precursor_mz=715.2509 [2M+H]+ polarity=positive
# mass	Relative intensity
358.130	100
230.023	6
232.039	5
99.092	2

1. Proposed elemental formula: C15H15F4N5O
2. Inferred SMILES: O=C(c1nnn(-c2ccccc2F)c1C(F)(F)F)N1CCCNCC1
3. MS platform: Bruker timsTOF Pro 2
4. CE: 20/40/60 eV combined
5. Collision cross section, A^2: 252.8
